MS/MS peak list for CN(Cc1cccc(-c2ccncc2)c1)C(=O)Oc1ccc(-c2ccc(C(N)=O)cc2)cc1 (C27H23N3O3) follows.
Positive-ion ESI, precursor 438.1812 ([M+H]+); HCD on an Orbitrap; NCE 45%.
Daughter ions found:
strong (>30%): 196.0521 [C13H8O2+] 168.0810 [C12H10N+]
medium (5-30%): 382.1443 197.0600 [C13H9O2+] 364.1334 [C25H18NO2+] 169.0891 [C12H11N+]
weak (<5%): 336.1367
